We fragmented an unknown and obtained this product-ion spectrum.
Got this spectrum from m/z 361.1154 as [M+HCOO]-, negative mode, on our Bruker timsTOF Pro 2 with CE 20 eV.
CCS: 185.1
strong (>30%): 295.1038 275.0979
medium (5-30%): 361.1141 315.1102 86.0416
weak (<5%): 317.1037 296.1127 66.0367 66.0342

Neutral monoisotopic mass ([M+HCOO]-): 361.1154 - 44.9982 = 316.1172 Da
Of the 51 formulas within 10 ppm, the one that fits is C13H18F2N4OS (+0.8 ppm, RDBE 6).
Product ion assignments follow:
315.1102 C13H17F2N4OS-, loss of formic acid from the adduct (CH2O2)
295.1038 C13H16FN4OS-, loss of CH3FO2
86.0416 C4H5FN-, loss of C10H14FN3O3S
Best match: O=C(NC1CCN(c2nccs2)CC1)NC1CC(F)(F)C1 [C13H18F2N4OS]
